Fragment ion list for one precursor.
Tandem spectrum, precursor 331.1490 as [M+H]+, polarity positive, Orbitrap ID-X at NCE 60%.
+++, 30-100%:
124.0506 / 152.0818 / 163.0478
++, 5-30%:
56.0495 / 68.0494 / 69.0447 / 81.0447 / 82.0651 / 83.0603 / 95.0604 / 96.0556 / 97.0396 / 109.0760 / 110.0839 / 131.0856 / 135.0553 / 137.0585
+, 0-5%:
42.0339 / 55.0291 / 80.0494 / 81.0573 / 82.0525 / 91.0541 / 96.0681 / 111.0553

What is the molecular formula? C13H17F3N6O
Report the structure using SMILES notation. CCc1nn(C)cc1NC(=O)NCc1cc(C(F)(F)F)nn1C
